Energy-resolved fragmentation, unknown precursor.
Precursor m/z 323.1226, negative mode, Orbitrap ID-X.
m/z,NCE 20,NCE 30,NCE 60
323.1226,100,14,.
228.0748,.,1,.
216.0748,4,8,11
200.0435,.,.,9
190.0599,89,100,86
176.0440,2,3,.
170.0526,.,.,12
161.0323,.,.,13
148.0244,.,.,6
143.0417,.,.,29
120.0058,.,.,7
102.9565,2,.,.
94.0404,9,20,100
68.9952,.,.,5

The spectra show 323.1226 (C14H14F3N6-) as the strongest signal at low energy, with 94.0404 (C4H4N3-) taking its place at high energy.
Q: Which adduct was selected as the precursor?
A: [M-H]-
Q: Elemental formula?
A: C14H15F3N6
Q: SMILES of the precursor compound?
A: Cc1nc(N(C)C2CN(c3cnccn3)C2)cc(C(F)(F)F)n1
